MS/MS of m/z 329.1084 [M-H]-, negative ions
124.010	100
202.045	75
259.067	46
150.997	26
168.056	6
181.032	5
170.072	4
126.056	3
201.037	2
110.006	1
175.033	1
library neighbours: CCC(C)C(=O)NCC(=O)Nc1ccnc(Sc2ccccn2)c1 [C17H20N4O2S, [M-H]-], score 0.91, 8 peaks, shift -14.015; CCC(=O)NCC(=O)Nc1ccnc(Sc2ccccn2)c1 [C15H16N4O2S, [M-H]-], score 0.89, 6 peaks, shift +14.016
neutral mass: 330.1150
formula: C16H18N4O2S
fragments: 259.067 C12H11N4OS-, 202.045 C10H8N3S-, 124.010 C5H4N2S-
smiles: CCCC(=O)NCC(=O)Nc1ccnc(Sc2ccccn2)c1
instrument: Bruker timsTOF Pro 2
collision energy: 40 eV
ccs: 188.3
